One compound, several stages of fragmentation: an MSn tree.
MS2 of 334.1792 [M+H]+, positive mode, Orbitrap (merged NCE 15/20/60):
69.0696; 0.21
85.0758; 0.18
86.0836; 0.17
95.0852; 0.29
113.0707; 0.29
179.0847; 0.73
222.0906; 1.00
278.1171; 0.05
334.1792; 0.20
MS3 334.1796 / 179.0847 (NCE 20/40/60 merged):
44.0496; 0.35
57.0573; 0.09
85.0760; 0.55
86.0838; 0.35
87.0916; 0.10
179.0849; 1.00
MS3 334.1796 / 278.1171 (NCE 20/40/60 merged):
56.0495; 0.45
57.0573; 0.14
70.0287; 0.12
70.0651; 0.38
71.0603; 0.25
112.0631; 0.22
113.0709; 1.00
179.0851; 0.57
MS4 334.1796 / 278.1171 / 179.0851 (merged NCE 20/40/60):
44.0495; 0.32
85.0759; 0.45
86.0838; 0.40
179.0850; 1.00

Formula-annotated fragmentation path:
C14H28N3O4S+, minus C8H13NO2 gives C6H15N2O2S+
C14H28N3O4S+, minus C4H8 gives C10H20N3O4S+, minus C4H5NO2 gives C6H15N2O2S+
formula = C14H27N3O4S
smiles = CCS(=O)(=O)N1CCN(C(=O)NC2CCOC(C)(C)C2)CC1
